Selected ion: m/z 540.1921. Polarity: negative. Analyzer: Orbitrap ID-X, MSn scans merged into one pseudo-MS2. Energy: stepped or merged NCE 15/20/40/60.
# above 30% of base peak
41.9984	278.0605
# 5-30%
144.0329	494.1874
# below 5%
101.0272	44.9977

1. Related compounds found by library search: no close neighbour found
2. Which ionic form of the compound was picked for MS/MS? [M+HCOO]-
3. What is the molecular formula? C25H29N5O4S
4. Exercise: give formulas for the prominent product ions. 494.1874 C25H28N5O4S-, 278.0605 C12H12N3O3S-, 41.9984 CNO-
5. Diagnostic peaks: 41.9984 = cyanate
6. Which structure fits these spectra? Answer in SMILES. c1cc(-c2nnc(C(=O)NCCCN3CCCc4ccccc43)o2)ccc1S(=O)(=O)N1CCCC1
